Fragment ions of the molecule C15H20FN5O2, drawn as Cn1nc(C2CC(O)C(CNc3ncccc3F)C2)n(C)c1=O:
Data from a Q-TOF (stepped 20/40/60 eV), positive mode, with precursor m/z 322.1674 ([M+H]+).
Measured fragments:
intense (above 30% of base peak):
125.052, 192.114, 304.157, 322.168
moderate (5-30%):
77.039, 94.066, 96.025, 113.052, 114.067, 126.064, 135.093, 164.083, 177.090
faint (below 5%):
78.036, 79.055, 105.047, 106.066, 108.081, 120.069, 180.114
Ion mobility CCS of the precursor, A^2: 180.0
